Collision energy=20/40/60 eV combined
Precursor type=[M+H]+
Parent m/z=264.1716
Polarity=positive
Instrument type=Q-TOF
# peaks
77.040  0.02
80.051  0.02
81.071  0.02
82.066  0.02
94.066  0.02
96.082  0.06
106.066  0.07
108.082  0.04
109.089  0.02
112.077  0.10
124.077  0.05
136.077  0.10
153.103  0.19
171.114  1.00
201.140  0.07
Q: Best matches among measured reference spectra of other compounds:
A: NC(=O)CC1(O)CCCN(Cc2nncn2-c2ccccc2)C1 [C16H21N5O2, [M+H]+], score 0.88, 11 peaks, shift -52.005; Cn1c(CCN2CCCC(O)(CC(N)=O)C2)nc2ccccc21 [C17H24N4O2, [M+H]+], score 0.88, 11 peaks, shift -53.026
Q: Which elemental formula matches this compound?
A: C14H21N3O2
Q: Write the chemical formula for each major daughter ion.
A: 171.114 C8H15N2O2+, 153.103 C8H13N2O+, 136.077 C8H10NO+, 112.077 C6H10NO+, 106.066 C7H8N+
Q: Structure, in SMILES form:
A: NC(=O)CC1(O)CCCN(CCc2ccncc2)C1
